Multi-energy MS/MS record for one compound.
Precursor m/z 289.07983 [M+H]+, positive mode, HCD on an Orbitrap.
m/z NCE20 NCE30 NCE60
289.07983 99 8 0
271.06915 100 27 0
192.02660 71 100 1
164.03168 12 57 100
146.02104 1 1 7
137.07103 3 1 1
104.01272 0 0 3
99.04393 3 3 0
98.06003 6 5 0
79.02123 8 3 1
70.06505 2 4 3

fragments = 271.06915 C12H10F3N2O2+
formula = C12H11F3N2O3
smiles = O=C(O)C1CCN(C(=O)c2ccc(C(F)(F)F)cn2)C1
